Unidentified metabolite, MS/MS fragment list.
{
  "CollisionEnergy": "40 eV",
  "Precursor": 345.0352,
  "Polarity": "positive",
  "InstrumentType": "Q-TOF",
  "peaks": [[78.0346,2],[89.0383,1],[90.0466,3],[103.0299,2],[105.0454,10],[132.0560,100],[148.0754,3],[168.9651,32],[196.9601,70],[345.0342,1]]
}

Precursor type [M+H]+; M(neutral) = 345.0352 - 1.0073 = 344.0279 Da.
Elemental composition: C15H13BrN4O, +1.9 ppm, RDBE 11.
Annotated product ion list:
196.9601 C8H6BrO+, loss of C7H8N4
168.9651 C7H6Br+, loss of C8H8N4O
148.0754 C9H10NO+, loss of C6H4BrN3
132.0560 C7H6N3+, loss of C8H8BrNO
90.0466 C7H6+, loss of C8H8BrN4O
Interpreted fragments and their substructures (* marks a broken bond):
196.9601 *C(=O)c1cc(C)cc(Br)c1
168.9651 *c1cc(C)cc(Br)c1
148.0754 *CNC(=O)c1cc(*)cc(C)c1
132.0560 *Cc1nc2cccnc2[nH]1
Formula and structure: C15H13BrN4O; Cc1cc(Br)cc(C(=O)NCc2nc3cccnc3[nH]2)c1
